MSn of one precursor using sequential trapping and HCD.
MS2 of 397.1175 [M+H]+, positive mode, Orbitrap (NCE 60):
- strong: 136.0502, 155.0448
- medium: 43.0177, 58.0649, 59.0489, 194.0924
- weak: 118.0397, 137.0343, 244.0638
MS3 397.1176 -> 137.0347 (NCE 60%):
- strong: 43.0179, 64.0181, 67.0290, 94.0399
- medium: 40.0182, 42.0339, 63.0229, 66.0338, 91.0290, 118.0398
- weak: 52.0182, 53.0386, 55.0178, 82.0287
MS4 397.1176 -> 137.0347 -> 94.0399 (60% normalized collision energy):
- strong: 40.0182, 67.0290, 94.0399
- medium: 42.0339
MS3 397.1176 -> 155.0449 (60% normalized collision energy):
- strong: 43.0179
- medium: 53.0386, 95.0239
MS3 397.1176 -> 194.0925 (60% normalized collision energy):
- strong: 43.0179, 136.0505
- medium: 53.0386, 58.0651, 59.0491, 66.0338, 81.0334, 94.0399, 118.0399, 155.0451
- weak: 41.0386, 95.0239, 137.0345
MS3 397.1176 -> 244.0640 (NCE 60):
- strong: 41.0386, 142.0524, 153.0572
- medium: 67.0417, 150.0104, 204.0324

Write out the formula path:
C19H18ClN6O2+ -(C13H13ClN4)-> C6H5N2O2+
C19H18ClN6O2+ -(C10H6ClN3)-> C9H12N3O2+
C19H18ClN6O2+ -(C6H7N3O2)-> C13H11ClN3+
FORMULA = C19H17ClN6O2
SMILES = CC(=O)c1cc(C(=O)NC(C)Cn2ccc(-c3ccc(C#N)c(Cl)c3)n2)[nH]n1
